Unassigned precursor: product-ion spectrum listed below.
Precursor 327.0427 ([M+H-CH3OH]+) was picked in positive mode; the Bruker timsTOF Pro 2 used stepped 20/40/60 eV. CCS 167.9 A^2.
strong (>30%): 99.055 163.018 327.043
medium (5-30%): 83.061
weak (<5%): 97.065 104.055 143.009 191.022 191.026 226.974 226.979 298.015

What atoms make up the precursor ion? C11H11F4N2O3S+. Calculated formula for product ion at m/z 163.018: C4H7N2O3S+. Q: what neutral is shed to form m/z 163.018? C7H4F4. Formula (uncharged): C12H14F4N2O4S. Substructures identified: amide; methoxy; sulfonamide; benzene ring; trifluoromethyl; aryl fluoride. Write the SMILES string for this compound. c1(C(F)(F)F)cc(S(=O)(=O)N(CCOC)CC(N)=O)ccc1F.
